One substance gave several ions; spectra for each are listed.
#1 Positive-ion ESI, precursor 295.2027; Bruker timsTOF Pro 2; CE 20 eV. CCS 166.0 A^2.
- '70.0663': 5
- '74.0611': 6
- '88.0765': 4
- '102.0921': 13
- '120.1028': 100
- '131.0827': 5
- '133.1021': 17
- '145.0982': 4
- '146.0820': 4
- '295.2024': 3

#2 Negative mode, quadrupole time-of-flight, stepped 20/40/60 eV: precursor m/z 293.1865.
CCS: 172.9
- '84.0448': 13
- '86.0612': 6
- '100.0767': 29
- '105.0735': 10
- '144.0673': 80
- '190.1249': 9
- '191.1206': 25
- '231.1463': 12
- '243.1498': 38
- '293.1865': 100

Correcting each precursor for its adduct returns 294.1954 from 295.2027 as [M+H]+, 294.1938 from 293.1865 as [M-H]-.
{"formula": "C16H26N2O3", "fragments": "from the [M+H]+ precursor, 133.1021 C10H13+; 120.1028 C5H14NO2+; 102.0921 C5H12NO+; 74.0611 C3H8NO+; 70.0663 C4H8N+", "smiles": "OCC(CCOC)NC(=O)NC(C)c1c(C)cccc1C", "name": "1-[1-(2,6-dimethylphenyl)ethyl]-3-(1-hydroxy-4-methoxybutan-2-yl)urea"}
